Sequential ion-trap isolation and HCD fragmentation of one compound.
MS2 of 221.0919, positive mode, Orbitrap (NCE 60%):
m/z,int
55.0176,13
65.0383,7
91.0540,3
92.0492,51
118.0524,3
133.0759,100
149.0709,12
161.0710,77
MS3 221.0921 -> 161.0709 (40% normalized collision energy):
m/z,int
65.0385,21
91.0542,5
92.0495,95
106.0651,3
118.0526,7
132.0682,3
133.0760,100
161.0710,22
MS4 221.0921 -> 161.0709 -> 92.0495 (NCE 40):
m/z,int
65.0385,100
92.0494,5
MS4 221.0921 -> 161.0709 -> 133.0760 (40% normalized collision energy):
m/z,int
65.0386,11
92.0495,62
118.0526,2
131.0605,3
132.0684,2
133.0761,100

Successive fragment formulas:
C11H13N2O3+ -(C2H4O2)-> C9H9N2O+ -(CO)-> C8H9N2+
{"adduct": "[M+H]+", "formula": "C11H12N2O3", "smiles": "Cn1c(=O)n(CCC(=O)O)c2ccccc21"}
